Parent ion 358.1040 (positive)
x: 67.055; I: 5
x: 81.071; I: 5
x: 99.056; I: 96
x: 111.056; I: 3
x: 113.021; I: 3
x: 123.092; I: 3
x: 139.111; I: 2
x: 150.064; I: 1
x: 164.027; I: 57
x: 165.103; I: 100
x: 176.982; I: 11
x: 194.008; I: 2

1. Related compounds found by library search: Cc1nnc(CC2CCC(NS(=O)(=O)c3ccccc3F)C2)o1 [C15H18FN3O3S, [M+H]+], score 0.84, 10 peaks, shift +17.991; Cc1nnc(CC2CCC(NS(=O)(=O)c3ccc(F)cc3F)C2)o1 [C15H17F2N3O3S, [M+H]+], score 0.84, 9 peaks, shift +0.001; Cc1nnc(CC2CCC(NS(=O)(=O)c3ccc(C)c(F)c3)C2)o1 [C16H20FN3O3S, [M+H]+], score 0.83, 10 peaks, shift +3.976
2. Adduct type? [M+H]+
3. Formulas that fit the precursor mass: C10H15N9O4S (-0.1 ppm), C17H15N3O6 (+1.8 ppm), C18H11N7O2 (-2.0 ppm), C15H17F2N3O3S (+2.4 ppm), C17H15F4NO3 (-5.8 ppm); 103 CHNOPSFCl formulas within 10 ppm
4. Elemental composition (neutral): C15H17F2N3O3S
5. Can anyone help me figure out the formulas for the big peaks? 176.982 C6H3F2O2S+, 165.103 C9H13N2O+, 113.021 C6H3F2+, 111.056 C5H7N2O+, 99.056 C4H7N2O+, 81.071 C6H9+, 67.055 C5H7+
6. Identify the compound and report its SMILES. Fc1ccc(F)c(S(=O)(=O)NC2CCC(Cc3nnc(C)o3)C2)c1
7. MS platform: Bruker timsTOF Pro 2
8. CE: 40 eV
9. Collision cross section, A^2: 175.2
